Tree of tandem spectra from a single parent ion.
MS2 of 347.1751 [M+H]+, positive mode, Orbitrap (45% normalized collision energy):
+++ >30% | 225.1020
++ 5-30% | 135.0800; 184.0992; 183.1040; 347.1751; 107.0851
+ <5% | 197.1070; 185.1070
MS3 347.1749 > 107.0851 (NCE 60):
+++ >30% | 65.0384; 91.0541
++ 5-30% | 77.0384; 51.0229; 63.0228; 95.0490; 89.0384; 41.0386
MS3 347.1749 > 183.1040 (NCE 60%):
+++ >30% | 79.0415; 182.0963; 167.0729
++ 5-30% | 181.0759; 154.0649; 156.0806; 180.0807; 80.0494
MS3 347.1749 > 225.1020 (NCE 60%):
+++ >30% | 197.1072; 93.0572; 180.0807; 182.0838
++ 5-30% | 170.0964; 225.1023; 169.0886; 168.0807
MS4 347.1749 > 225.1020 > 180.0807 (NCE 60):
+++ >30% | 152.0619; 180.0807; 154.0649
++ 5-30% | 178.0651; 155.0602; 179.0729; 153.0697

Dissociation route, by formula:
C22H23N2O2+ -(C14H12N2O2)-> C8H11+
C22H23N2O2+ -(C8H10O)-> C14H13N2O+ -(CH3NO)-> C13H10N+
What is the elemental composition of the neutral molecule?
C22H22N2O2
Canonical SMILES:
Cc1ccc(OCC(=O)Nc2ccc(Cc3ccncc3)cc2)cc1C
